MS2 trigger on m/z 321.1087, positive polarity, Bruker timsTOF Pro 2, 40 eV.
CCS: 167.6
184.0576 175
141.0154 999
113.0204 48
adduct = [M+H]+
formula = C13H18F2N2O3S
precursor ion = C13H19F2N2O3S+
fragments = 184.0576 C9H8F2NO+; 141.0154 C7H3F2O+; 113.0204 C6H3F2+
smiles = CCCCS(=O)(=O)NCCNC(=O)c1c(F)cccc1F
